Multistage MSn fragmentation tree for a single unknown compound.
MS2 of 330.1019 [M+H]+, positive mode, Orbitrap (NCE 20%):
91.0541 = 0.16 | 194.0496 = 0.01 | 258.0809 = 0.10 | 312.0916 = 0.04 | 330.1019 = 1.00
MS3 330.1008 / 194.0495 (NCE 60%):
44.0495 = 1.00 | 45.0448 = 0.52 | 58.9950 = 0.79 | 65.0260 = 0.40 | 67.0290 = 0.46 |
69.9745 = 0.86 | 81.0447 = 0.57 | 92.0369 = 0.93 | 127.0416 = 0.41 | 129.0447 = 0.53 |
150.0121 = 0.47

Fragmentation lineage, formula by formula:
C15H16N5O2S+, minus C8H8O2 gives C7H8N5S+
formula: C15H15N5O2S
smiles: CC(Sc1nc2c(N)ncnc2n1Cc1ccccc1)C(=O)O
